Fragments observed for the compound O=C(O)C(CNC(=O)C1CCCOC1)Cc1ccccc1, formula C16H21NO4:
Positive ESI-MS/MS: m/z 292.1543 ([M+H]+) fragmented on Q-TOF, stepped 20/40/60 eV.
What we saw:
mass: 91.0546,113.0602,115.0547,117.0705,130.0865,145.0654,162.0920,274.1445
I: 36,35,59,100,45,72,58,71
annotation: C7H7+,C6H9O2+,C9H7+,C9H9+,C6H12NO2+,C10H9O+,C10H12NO+,C16H20NO3+
CCS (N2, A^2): 247.6
